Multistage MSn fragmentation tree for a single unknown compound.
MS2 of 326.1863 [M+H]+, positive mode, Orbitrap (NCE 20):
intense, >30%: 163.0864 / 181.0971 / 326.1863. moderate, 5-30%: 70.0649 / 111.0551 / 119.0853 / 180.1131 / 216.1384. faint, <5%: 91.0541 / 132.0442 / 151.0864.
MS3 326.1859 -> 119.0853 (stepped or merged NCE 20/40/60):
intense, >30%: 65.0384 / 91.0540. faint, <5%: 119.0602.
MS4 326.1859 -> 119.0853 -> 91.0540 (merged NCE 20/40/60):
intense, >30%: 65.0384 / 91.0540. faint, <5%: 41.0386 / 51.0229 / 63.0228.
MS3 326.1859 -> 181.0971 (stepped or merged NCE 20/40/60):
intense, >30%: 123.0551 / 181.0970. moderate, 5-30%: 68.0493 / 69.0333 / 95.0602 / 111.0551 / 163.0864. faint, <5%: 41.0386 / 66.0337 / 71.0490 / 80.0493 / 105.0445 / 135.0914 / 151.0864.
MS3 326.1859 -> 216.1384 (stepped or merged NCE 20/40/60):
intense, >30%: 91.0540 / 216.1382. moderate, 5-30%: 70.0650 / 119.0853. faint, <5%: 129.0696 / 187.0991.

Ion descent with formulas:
C19H24N3O2+ -(C10H13N3O2)-> C9H11+ -(C2H4)-> C7H7+
C19H24N3O2+ -(C5H6N2O)-> C14H18NO+
Question: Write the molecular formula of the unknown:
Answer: C19H23N3O2
Question: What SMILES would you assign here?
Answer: C(CC)(C(=O)N1CC(Cn2nc(C)ccc2=O)C1)c1ccccc1
